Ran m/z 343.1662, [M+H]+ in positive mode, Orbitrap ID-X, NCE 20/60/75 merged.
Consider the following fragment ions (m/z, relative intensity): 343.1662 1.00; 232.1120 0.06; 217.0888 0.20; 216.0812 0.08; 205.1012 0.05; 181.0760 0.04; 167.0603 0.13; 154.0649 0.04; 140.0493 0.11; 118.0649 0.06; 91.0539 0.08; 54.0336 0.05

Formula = C20H18N6
Smiles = Cc1ccc(-c2nc3c(N)nnc(N)c3nc2-c2ccc(C)cc2)cc1
